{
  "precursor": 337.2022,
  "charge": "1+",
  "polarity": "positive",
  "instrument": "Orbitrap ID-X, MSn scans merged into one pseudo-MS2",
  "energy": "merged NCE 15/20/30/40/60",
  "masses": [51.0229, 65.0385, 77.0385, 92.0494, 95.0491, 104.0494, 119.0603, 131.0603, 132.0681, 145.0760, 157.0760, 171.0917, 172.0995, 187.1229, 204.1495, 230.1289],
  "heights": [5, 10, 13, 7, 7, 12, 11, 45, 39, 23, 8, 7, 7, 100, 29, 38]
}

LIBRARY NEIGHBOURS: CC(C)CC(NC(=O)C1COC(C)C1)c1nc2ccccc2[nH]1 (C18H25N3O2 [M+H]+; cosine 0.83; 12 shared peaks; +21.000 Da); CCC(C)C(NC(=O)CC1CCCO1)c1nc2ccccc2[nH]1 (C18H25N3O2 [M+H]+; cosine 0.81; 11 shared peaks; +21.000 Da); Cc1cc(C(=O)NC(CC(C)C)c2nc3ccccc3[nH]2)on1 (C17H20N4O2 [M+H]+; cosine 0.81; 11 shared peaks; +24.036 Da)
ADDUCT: [M+H]+
CANDIDATE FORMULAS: C12H25F5N4O (+0.2 ppm), C20H24N4O (-0.3 ppm), C10H22F2N10O (+0.9 ppm), C20H32S2 (+1.1 ppm), C17H25FN4O2 (-3.7 ppm); 13 CHNOPSFCl formulas within 5 ppm
FORMULA: C20H24N4O
DIAGNOSTIC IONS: 77.0385 = phenyl
RDBE: 11
SMILES: n1c(C(NC(=O)NCc2ccccc2)C(C)CC)[nH]c2ccccc12
